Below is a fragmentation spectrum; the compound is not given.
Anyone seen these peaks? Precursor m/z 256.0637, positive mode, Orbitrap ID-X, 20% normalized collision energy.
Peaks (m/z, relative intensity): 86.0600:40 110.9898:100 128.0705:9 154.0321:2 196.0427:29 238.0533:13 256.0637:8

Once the [M+H]+ adduct is accounted for, M = 256.0637 - 1.0073 = 255.0564 Da.
Of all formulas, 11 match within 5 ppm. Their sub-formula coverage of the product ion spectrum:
C11H13NO4S -0.4 ppm, 100%
C9H7F2N5O2 -1.4 ppm, 43%
C6H14ClN5O2S +2.9 ppm, 41%
C10H11FN3O2P -3.4 ppm, 32%
The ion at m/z 110.9898 discriminates the candidates: C11H13NO4S gives C5H3OS+, while C9H7F2N5O2 offers no subformula.
Note: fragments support C11H13NO4S best. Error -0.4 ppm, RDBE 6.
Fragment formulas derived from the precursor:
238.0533 C11H12NO3S+, loss of water (H2O)
196.0427 C9H10NO2S+, loss of acetic acid (C2H4O2)
128.0705 C6H10NO2+, loss of C5H4O2S
110.9898 C5H3OS+, loss of C6H11NO3
86.0600 C4H8NO+, loss of C7H6O3S
Fragments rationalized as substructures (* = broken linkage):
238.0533 *C(=O)CC1COCCN1C(=O)c1ccsc1
196.0427 *C1COCCN1C(=O)c1ccsc1
110.9898 *C(=O)c1ccsc1
86.0600 *C1COCCN1*
Identified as O=C(O)CC1COCCN1C(=O)c1ccsc1 (molecular formula C11H13NO4S).
